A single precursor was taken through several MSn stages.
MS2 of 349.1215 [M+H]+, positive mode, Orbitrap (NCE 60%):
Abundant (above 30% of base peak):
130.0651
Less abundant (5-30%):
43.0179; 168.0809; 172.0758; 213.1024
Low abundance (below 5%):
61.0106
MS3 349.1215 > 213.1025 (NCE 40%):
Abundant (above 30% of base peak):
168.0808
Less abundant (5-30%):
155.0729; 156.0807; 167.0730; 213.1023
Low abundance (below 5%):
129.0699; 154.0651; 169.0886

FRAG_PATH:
C17H21N2O4S+ -(C4H8O3S)-> C13H13N2O+
{"formula": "C17H20N2O4S", "name": "EiM08-11071", "smiles": "OC(=O)C(CCSC)NC(=O)Cn1cc(C(C)=O)c2ccccc21"}
